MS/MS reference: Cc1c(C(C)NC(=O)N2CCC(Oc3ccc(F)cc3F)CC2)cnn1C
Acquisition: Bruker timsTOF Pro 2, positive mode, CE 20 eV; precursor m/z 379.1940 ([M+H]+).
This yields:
productMz = 379.1947; relInt = 100; id = C19H25F2N4O2+ | productMz = 123.0920; relInt = 71; id = C7H11N2+ | productMz = 97.0764; relInt = 51; id = C5H9N2+ | productMz = 240.0835; relInt = 38; id = C12H12F2NO2+ | productMz = 166.0979; relInt = 16; id = C8H12N3O+ | productMz = 283.1259; relInt = 10; id = C14H17F2N2O2+
Collision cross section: 193.1
